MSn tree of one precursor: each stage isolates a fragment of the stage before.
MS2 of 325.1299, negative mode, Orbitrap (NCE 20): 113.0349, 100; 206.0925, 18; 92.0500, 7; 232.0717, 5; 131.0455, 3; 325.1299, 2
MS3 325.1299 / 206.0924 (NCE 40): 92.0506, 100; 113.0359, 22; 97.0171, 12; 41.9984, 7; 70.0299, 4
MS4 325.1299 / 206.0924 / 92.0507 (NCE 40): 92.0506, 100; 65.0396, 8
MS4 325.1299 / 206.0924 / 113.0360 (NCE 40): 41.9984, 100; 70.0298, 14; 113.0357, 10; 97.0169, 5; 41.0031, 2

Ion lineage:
C17H17N4O3-, minus C7H5NO gives C10H12N3O2-, minus C4H6N2O2 gives C6H6N-
C17H17N4O3-, minus C7H5NO gives C10H12N3O2-, minus C6H7N gives C4H5N2O2-
{"adduct": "[M-H]-", "formula": "C17H18N4O3", "smiles": "O=C(CCC(=O)Nc1ccccc1)NNC(=O)Nc1ccccc1", "name": "2-(4-anilino-4-oxobutanoyl)-N-phenylhydrazinecarboxamide"}
